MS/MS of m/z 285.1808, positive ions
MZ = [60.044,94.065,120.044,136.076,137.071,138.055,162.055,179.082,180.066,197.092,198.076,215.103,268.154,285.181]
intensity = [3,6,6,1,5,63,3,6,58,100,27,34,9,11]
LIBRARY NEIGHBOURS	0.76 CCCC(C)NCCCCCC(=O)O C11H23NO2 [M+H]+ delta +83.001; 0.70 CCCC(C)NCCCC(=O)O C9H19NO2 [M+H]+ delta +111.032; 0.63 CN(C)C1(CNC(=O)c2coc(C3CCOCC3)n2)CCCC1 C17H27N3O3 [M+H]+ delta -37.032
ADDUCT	[M+H]+
CANDIDATE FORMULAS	C14H24N2O4 (-0.3 ppm), C12H26F2N2OS (+0.5 ppm), C11H25FN2O5 (-4.3 ppm), C15H25FN2S (+4.5 ppm); 6 CHNOPSFCl formulas within 5 ppm
FORMULA	C14H24N2O4
FRAGMENTS	268.154 C14H22NO4+, 215.103 C9H15N2O4+, 198.076 C9H12NO4+, 197.092 C9H13N2O3+, 180.066 C9H10NO3+, 179.082 C9H11N2O2+, 138.055 C7H8NO2+, 94.065 C6H8N+
CLASS	Amino acids, peptides, and analogues
GROUPS	carboxylic acid, amide, primary amine
SMILES	CCC(CC)OC1C=C(C(=O)O)CC(N)C1NC(C)=O
NAME	Oseltamivir acid
INSTRUMENT	Orbitrap ID-X
COLLISION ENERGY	NCE 15%
